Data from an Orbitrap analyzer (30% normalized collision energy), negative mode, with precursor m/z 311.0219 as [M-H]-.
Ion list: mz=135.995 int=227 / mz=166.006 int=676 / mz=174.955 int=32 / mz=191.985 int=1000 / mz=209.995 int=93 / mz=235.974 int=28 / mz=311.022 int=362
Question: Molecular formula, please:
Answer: C16H9ClN2O3
Question: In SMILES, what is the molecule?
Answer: [nH]1c(=O)n(-c2ccccc2)c(=O)c2oc3ccc(Cl)cc3c12
